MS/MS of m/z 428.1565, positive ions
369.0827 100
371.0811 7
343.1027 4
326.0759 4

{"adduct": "[M+H]+", "formula": "C21H22FN5O2S", "smiles": "Cc1ccc(-n2c(SCC(=O)NC(=O)NC(C)C)nnc2-c2ccccc2F)cc1", "instrument": "Bruker timsTOF Pro 2", "collision_energy": "20 eV", "ccs": "206.0"}
